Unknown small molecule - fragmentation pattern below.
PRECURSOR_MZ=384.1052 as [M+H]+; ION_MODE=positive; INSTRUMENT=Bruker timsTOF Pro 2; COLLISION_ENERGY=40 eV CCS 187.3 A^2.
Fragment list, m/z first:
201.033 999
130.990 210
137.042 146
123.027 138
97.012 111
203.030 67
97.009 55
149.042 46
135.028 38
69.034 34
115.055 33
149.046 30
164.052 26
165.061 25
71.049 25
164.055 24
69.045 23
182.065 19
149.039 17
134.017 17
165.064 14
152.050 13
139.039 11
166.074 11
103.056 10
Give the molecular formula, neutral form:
C16H21N3O4S2
SMILES:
O=S(=O)(c1cnn(C2CCOC2)c1)N1CC(CO)C(c2ccsc2)C1
